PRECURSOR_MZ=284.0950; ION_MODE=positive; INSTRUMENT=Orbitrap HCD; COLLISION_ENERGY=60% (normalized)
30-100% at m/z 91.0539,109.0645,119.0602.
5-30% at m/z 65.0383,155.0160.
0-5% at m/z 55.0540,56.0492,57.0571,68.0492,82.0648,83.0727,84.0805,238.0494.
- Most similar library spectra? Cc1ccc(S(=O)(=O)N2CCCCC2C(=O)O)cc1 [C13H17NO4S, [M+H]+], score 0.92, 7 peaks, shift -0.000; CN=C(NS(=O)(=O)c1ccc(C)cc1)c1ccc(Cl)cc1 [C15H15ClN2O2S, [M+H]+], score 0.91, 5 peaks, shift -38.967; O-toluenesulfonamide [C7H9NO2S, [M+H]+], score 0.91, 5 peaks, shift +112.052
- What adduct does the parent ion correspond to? [M+H]+
- Which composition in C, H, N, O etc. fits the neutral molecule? C13H17NO4S
- Motif-indicating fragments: 84.0805 = tetrahydropyridinium (piperidine type)
- RDB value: 6
- Annotation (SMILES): Cc1ccc(S(=O)(=O)N2CCCC(C(=O)O)C2)cc1
